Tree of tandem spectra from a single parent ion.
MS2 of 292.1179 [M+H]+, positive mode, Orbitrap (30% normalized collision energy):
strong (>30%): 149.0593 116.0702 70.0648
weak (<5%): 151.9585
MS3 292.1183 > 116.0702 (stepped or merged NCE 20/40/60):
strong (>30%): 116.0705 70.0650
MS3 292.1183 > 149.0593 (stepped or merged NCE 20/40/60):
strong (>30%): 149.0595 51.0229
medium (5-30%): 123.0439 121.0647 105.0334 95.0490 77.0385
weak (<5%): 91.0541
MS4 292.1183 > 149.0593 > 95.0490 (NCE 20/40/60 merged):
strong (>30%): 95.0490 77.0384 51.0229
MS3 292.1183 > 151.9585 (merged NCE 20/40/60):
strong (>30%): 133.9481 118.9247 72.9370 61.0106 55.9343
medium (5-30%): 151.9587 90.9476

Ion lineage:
C15H18NO5+ -(C10H8O3)-> C5H10NO2+
C15H18NO5+ -(C6H9NO3)-> C9H9O2+ -(C3H2O)-> C6H7O+
State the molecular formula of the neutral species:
C15H17NO5
Compound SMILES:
C(=O)(Cc1ccc2c(c1)OCCO2)N1CCCC1C(=O)O
